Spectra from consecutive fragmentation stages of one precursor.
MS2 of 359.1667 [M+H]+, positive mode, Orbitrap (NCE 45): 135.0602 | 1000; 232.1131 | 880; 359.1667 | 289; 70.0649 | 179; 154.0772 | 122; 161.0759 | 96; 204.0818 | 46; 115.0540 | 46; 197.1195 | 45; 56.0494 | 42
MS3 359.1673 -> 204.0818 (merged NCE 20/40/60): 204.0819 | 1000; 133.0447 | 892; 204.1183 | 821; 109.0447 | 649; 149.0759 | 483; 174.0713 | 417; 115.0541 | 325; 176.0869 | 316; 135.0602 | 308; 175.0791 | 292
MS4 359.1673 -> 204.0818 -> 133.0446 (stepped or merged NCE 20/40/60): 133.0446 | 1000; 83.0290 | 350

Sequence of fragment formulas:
C19H21F2N4O+ -(C7H10FN3)-> C12H11FNO+ -(C3H5NO)-> C9H6F+
Formula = C19H20F2N4O
Smiles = Cc1ncnc(N2CCN(C(=O)C3(c4ccc(F)cc4)CC3)CC2)c1F
